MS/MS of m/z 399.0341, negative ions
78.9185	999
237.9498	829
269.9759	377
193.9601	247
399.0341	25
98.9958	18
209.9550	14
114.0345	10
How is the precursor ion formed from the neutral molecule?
[M-H]-
Formula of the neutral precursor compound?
C19H17BrN2O3
Assign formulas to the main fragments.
269.9759 C10H9BrNO3-, 237.9498 C9H5BrNO2-, 193.9601 C8H5BrN-, 78.9185 Br-
Which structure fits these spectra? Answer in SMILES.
COC(=O)C(Cc1c[nH]c2ccccc12)NC(=O)c1ccc(Br)cc1
Which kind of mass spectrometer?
Orbitrap ID-X, MSn scans merged into one pseudo-MS2
Collision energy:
NCE 15/20/40/60 merged
